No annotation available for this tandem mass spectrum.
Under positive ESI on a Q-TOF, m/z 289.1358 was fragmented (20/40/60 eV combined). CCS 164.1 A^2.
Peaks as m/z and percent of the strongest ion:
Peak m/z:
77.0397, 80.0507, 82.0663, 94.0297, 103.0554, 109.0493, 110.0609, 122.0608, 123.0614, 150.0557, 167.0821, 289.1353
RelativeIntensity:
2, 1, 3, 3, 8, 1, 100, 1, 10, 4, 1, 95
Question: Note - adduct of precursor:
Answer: [M+H]+
Question: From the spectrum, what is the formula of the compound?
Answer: C16H17FN2O2
Question: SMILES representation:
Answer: Cc1ccc(OCC(=O)NC(C)c2ccc(F)cc2)cn1
